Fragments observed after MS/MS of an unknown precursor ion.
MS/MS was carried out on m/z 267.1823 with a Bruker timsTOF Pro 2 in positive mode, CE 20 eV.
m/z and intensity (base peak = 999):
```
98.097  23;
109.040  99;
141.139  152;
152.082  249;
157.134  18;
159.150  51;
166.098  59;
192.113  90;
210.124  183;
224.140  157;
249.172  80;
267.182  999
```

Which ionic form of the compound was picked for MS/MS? [M+H]+. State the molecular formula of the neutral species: C13H22N4O2. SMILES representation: Cc1cc(C(=O)N2CCN(CC(C)O)CC2C)[nH]n1.
